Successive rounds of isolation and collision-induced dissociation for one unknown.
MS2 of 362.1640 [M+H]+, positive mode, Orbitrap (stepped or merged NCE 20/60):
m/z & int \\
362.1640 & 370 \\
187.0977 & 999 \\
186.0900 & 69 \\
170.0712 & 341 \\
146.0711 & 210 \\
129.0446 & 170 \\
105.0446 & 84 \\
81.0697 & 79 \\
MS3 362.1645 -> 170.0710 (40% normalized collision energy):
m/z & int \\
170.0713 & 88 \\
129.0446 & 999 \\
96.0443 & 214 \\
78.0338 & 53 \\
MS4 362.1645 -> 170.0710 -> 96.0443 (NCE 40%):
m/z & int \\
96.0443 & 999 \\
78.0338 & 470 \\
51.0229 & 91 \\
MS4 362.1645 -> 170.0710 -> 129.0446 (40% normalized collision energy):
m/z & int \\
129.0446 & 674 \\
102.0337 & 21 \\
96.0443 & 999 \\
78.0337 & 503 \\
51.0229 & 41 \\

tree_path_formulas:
C17H24N5O2S+ -(C7H16N2O2S)-> C10H8N3+ -(C2H3N)-> C8H5N2+
Question: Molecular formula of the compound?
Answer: C17H23N5O2S
Question: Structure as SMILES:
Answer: Cc1nc(NC2CCCC2CNS(C)(=O)=O)cc(-c2ccccn2)n1
